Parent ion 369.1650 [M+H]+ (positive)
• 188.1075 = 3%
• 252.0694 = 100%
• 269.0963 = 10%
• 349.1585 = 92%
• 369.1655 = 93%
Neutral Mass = 368.1570
Formula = C18H25FN2O3S
Fragments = 349.1585 C18H25N2O3S+; 269.0963 C12H17N2O3S+; 252.0694 C12H14NO3S+; 188.1075 C12H14NO+
Neutral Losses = FH (hydrogen fluoride) to 349.1585
Groups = amide, sulfonamide, benzene ring, piperidine
Smiles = O=C(NC1CCCCC1F)c1ccc(S(=O)(=O)N2CCCCC2)cc1
Instrument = Bruker timsTOF Pro 2
Collision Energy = 20 eV
Ccs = 193.8
